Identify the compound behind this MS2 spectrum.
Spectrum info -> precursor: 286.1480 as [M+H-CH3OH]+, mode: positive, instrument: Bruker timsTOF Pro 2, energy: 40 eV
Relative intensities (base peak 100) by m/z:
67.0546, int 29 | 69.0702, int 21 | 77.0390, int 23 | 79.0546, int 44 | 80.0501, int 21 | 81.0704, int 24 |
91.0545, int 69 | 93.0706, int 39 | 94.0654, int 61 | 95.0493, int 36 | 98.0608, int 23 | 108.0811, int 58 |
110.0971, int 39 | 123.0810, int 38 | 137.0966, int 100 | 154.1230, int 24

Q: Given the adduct [M+H-CH3OH]+, what is the neutral mass? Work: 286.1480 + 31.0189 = 317.1669 Da.
formula_candidates=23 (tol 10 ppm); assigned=C15H27NO4S; error=+2.7 ppm; rdbe=3
With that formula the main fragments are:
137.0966 C9H13O+, loss of C5H11NO2S
110.0971 C7H12N+, loss of C7H12O3S
108.0811 C7H10N+, loss of C7H14O3S
94.0654 C6H8N+, loss of C8H16O3S
93.0706 C7H9+, loss of C7H15NO3S
91.0545 C7H7+, loss of C7H17NO3S
79.0546 C6H7+, loss of C8H17NO3S
Cleavage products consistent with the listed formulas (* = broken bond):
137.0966 *COC1CC(*)C12CCCC2
Identified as N-{3-ethoxyspiro[3.4]octan-1-yl}-1-(methoxymethyl)cyclopropane-1-sulfonamide (C15H27NO4S); SMILES: CCOC1CC(NS(=O)(=O)C2(COC)CC2)C12CCCC2
A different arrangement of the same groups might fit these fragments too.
